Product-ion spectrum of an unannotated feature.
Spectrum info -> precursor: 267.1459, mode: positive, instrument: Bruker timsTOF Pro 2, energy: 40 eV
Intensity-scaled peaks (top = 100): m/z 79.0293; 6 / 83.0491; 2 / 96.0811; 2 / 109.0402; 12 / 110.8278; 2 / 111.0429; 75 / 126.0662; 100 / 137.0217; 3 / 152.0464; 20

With [M+H]+ as the ion type, we get M = 267.1459 - 1.0073 = 266.1386.
My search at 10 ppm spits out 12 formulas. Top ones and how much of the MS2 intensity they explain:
C12H18N4O3 +2.8 ppm, 99%
C10H15FN8 -6.6 ppm, 89%
C12H18F4N2 -7.5 ppm, 80%
Flag: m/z 152.0464 has no C10H15FN8-derived formula; C12H18N4O3 gives C6H6N3O2+.
Most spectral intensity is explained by C12H18N4O3; it sits at +2.8 ppm with RDBE 6.
Diagnostic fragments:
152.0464 C6H6N3O2+, loss of C6H13NO
126.0662 C5H8N3O+, loss of C7H11NO2
111.0429 C6H7O2+, loss of C6H12N4O
109.0402 C5H5N2O+, loss of C7H14N2O2
79.0293 C4H3N2+, loss of C8H16N2O3
Which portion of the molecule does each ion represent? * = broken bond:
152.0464 *C(=O)Nc1ncncc1OC
126.0662 *Nc1ncncc1OC
109.0402 *c1ncncc1OC
79.0293 *c1cncnc1*
Everything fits COc1cncnc1NC(=O)NCC1(C)CCOC1, a C12H18N4O3 molecule.
